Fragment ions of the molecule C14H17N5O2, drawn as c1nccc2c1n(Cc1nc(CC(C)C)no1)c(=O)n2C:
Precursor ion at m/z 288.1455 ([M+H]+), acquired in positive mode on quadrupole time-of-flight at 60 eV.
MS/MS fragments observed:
134.0722 100
162.0672 32
150.0674 19
148.0516 18
120.0564 11
121.0405 10
107.0613 10
93.0455 8
79.0424 7
108.0690 7
94.0533 6
135.0434 5
119.0519 4
133.0647 3
80.0502 3
